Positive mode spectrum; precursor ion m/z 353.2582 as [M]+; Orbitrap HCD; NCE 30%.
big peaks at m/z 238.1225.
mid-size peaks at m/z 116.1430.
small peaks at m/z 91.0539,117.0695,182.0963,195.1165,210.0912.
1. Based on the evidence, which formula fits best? C23H33N2O+
2. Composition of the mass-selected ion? C23H33N2O+
3. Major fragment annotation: 238.1225 C16H16NO+, 210.0912 C14H12NO+, 116.1430 C7H18N+
4. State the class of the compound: Diphenylmethanes
5. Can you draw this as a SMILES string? CC(C)[N+](C)(CCC(C(N)=O)(c1ccccc1)c1ccccc1)C(C)C
6. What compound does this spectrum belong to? isopropamide
